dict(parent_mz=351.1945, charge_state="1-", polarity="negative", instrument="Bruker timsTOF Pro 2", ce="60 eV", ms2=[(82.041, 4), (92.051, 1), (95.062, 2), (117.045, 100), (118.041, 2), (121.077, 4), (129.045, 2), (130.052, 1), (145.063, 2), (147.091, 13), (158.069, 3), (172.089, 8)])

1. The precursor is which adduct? [M-H]-
2. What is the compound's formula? C19H24N6O
3. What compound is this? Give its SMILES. COC1CC(c2nc(C)c(C)[nH]2)N(Cc2ncnn2-c2ccccc2)C1
